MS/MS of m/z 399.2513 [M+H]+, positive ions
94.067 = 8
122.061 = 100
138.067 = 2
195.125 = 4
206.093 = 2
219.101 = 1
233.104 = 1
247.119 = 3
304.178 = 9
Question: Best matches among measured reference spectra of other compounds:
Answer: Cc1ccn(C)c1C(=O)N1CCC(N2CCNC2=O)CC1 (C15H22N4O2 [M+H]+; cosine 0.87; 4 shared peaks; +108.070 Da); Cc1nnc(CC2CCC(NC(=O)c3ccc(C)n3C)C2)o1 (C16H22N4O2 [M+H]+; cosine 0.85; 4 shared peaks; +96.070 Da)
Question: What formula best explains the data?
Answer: C21H30N6O2
Question: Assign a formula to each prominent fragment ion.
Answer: 304.178 C15H22N5O2+, 195.125 C9H15N4O+, 122.061 C7H8NO+, 94.067 C6H8N+
Question: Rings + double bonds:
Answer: 10
Question: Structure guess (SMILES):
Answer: Cc1ccc(C(=O)N2CCCC(n3ncc(N4CCN(C)CC4)cc3=O)C2)n1C
Question: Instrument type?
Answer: Bruker timsTOF Pro 2
Question: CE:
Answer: 60 eV
Question: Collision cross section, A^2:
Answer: 203.2
